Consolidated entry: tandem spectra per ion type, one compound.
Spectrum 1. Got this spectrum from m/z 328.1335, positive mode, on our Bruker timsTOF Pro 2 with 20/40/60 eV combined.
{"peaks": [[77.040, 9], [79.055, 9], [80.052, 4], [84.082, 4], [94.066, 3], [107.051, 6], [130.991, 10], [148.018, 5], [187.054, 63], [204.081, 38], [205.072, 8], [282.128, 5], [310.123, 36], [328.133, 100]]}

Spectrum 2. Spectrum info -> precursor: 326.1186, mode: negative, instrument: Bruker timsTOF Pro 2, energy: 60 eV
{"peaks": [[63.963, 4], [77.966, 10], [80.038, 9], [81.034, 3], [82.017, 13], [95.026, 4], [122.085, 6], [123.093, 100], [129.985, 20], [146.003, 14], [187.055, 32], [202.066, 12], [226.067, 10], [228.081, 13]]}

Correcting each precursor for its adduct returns 327.1262 from 328.1335 as [M+H]+; 327.1259 from 326.1186 as [M-H]-.
Formula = C14H21N3O4S
Fragments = from the [M+H]+ precursor, 310.123 C14H20N3O3S+; 204.081 C7H14N3O2S+; 187.054 C7H11N2O2S+; 130.991 C3H3N2O2S+; 77.040 C6H5+
Smiles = C(C)(C)Cn1cnc(S(=O)(=O)N2C3CCC2C(C(=O)O)C3)c1
Name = 7-{[1-(2-methylpropyl)-1H-imidazol-4-yl]sulfonyl}-7-azabicyclo[2.2.1]heptane-2-carboxylic acid
